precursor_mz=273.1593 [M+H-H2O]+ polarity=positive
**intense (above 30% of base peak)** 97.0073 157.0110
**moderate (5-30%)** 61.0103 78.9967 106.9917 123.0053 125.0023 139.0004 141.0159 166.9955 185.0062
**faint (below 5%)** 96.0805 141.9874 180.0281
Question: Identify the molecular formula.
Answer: C16H22N2O3
Question: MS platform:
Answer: Orbitrap ID-X
Question: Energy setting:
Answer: 60% (normalized)
